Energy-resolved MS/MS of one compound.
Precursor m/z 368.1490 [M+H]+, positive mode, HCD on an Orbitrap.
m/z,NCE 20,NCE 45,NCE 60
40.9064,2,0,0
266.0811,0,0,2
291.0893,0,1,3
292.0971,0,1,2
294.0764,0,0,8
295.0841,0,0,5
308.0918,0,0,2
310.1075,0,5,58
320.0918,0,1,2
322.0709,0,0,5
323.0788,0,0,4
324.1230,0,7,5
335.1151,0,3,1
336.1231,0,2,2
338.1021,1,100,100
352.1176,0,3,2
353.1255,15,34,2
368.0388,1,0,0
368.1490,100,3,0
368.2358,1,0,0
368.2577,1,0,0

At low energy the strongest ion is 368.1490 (C21H22NO5+), but at high energy 338.1021 (C19H16NO5+) outgrows it.
1. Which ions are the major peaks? 353.1255 C20H19NO5+, 338.1021 C19H16NO5+, 310.1075 C18H16NO4+
2. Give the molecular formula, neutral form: C21H21NO5
3. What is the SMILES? COc1c(OC)ccc2cc3n(c(=O)c12)CCc1cc(OC)c(OC)cc1-3
4. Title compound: Oxypalmatine
